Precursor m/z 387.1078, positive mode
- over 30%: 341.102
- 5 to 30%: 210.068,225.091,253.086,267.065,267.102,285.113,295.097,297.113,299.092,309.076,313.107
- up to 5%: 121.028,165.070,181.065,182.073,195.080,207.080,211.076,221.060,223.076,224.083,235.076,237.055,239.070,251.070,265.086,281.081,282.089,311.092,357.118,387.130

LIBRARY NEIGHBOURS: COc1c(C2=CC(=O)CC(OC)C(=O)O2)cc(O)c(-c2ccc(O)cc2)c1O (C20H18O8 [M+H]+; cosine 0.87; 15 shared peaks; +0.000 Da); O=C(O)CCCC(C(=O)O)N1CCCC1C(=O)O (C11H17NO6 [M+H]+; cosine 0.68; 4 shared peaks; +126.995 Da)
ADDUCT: [M+H]+
FORMULA: C20H18O8
PRECURSOR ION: C20H19O8+
CLASS: Benzenoids > Benzene and substituted derivatives > Biphenyls and derivatives
SMILES: C1(CC(=O)O)OC(=O)C=C1c1c(OC)cc(-c2ccc(O)cc2)c(OC)c1O
NAME: Terphenolide
INSTRUMENT: Orbitrap ID-X, MSn scans merged into one pseudo-MS2
COLLISION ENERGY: NCE 15/20/40/60 merged
